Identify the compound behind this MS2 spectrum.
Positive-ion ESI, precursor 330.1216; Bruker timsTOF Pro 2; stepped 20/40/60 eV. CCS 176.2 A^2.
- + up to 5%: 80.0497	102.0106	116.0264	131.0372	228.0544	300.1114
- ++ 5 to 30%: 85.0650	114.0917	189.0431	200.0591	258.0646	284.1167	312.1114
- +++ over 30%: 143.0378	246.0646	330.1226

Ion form [M+H]+; neutral M computed as 330.1216 - 1.0073 = 329.1143.
Taking C14H20ClN3O4 from the 58 candidates at 10 ppm (+0.3 ppm error, RDBE 6).
MS2 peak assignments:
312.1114 C14H19ClN3O3+, loss of water (H2O)
284.1167 C13H19ClN3O2+, loss of formic acid (or H2O + CO) (CH2O2)
258.0646 C10H13ClN3O3+, loss of C4H8O
246.0646 C9H13ClN3O3+, loss of C5H8O
200.0591 C8H11ClN3O+, loss of C6H10O3
143.0378 C6H8ClN2+, loss of C8H13NO4
114.0917 C6H12NO+, loss of C8H9ClN2O3
Interpreted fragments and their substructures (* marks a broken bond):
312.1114 *C(=O)CN(C(=O)Cn1nc(C)c(Cl)c1C)C1CCOCC1
284.1167 *CN(C(=O)Cn1nc(C)c(Cl)c1C)C1CCOCC1
258.0646 *C(*)N(CC(=O)O)C(=O)Cn1nc(C)c(Cl)c1C
246.0646 *N(CC(=O)O)C(=O)Cn1nc(C)c(Cl)c1C
Conclusion: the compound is C(=O)(Cn1nc(C)c(Cl)c1C)N(CC(=O)O)C1CCOCC1, formula C14H20ClN3O4.
